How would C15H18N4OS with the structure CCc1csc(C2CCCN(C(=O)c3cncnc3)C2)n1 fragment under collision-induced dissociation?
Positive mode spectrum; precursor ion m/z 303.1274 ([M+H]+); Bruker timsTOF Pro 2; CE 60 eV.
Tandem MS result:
79.029	859	C4H3N2+
85.011	80
107.024	730	C5H3N2O+
126.037	150	C6H8NS+
127.045	222	C6H9NS+
132.081	99
136.022	83	C7H6NS+
137.029	89	C7H7NS+
140.053	298	C7H10NS+
150.038	295	C8H8NS+
151.045	199	C8H9NS+
152.053	125	C8H10NS+
154.069	79	C8H12NS+
164.054	999	C9H10NS+
165.061	573	C9H11NS+
180.085	162	C10H14NS+
CCS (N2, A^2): 167.2
